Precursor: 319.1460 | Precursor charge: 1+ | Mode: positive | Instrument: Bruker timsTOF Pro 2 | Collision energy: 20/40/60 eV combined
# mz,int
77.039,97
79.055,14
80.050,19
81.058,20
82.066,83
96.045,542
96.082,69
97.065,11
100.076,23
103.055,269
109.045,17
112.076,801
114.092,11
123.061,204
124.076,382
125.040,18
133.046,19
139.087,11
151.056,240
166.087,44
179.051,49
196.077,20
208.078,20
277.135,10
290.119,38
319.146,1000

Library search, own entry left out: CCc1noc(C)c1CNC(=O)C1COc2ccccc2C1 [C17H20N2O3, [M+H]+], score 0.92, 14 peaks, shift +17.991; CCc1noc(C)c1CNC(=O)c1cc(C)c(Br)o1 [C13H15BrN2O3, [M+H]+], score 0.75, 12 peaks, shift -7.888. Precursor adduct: [M+H]+. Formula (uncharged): C17H19FN2O3. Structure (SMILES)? c12cc(F)ccc1OCC(C(=O)NCc1c(CC)noc1C)C2. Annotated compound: N-[(3-ethyl-5-methyl-1,2-oxazol-4-yl)methyl]-6-fluoro-3,4-dihydro-2H-1-benzopyran-3-carboxamide.
